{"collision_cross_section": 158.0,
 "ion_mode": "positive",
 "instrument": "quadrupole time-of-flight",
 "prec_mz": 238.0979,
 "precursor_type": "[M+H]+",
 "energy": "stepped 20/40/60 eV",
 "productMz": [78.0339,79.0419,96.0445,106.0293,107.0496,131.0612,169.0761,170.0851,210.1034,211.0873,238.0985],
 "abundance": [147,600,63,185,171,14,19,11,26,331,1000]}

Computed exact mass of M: 237.0902. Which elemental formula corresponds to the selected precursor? C14H12N3O+. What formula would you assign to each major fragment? 211.0873 C13H11N2O+, 106.0293 C6H4NO+, 79.0419 C5H5N+, 78.0339 C5H4N+. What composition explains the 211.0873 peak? C13H11N2O+. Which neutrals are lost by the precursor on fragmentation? CHN (hydrogen cyanide) to 211.0873. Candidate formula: C14H11N3O. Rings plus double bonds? 11. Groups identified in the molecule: amide; nitrile; benzene ring; pyridine. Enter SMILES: N#CCc1ccc(NC(=O)c2ccncc2)cc1.
